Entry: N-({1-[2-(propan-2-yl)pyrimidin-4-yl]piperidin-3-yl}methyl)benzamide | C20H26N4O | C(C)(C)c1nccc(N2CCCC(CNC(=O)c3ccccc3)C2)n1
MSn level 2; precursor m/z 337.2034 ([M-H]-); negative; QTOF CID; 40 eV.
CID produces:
120.0450 17 (C7H6NO-)
136.0873 100 (C7H10N3-)
204.1500 44 (C12H18N3-)
259.1578 8 (C14H19N4O-)
337.2038 42 (C20H25N4O-)
